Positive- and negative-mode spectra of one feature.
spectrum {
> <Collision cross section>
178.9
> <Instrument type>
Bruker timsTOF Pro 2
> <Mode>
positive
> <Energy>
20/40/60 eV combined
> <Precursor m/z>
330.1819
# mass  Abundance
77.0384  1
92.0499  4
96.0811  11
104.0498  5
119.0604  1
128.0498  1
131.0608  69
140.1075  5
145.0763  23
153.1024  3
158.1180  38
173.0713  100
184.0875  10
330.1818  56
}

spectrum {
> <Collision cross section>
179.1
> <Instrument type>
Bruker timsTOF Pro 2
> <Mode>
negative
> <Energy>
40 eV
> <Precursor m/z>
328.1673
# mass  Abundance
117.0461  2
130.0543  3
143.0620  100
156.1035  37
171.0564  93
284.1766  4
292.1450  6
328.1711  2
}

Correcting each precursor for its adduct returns 329.1746 from 330.1819 as [M+H]+; 329.1746 from 328.1673 as [M-H]-.
- Elemental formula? C18H23N3O3
- For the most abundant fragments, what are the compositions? from the [M-H]- precursor, 292.1450 C18H18N3O-; 284.1766 C17H22N3O-; 171.0564 C10H7N2O-; 156.1035 C8H14NO2-; 143.0620 C9H7N2-
- Can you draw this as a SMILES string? O=C(O)CCC1CCCN(C(=O)CCc2nc3ccccc3[nH]2)C1
- Name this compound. 3-{1-[3-(1H-1,3-benzodiazol-2-yl)propanoyl]piperidin-3-yl}propanoic acid
